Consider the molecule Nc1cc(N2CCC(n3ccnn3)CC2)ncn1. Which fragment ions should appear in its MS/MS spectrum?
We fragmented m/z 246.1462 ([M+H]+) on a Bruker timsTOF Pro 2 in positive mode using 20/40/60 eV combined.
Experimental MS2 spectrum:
**Tall** 177.1140 [C9H13N4+] 123.0672 [C5H7N4+] 95.0485 [C4H5N3+]
**Medium** 246.1466 [C11H16N7+] 163.0985 [C8H11N4+] 149.0827 [C7H9N4+] 136.0755 [C6H8N4+] 135.0672 [C6H7N4+] 122.0718 [C6H8N3+] 119.0484 [C6H5N3+] 109.0641 [C5H7N3+]
**Short** 108.0561 [C5H6N3+] 81.0457 [C4H5N2+] 79.0298 [C4H3N2+] 67.0299 [C3H3N2+]
